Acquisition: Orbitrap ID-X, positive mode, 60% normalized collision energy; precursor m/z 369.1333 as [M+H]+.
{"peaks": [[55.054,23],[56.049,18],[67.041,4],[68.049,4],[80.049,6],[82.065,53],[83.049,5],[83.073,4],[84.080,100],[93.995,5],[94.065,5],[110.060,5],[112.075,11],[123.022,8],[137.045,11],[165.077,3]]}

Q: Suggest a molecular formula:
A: C14H20N6O4S
Q: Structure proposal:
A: CCOc1cnc(-c2noc(C3CCN(S(=O)(=O)NC)CC3)n2)cn1
